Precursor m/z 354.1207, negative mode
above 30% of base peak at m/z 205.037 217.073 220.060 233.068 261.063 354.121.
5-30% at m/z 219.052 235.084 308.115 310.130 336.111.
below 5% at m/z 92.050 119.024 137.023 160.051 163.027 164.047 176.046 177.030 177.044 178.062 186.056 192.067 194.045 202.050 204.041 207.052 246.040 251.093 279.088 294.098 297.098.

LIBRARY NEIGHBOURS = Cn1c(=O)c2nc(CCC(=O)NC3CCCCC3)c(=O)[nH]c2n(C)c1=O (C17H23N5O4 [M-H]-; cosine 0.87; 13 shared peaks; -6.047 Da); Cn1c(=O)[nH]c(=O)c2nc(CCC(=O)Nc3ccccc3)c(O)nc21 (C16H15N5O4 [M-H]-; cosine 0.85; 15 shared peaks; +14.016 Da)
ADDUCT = [M-H]-
NEUTRAL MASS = 355.1281
CANDIDATE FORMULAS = C17H17N5O4 (-0.2 ppm), C16H20F2N3O2P (+5.2 ppm), C12H23F2N5OS2 (-9.1 ppm); 70 CHNOPSFCl formulas within 10 ppm
FORMULA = C17H17N5O4
NEUTRAL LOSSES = H2O (water) to 336.111
SMILES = c1(O)nc2c(nc1CCC(=O)Nc1ccccc1)c(=O)n(C)c(=O)n2C
INSTRUMENT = Bruker timsTOF Pro 2
COLLISION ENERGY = 40 eV
CCS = 182.8
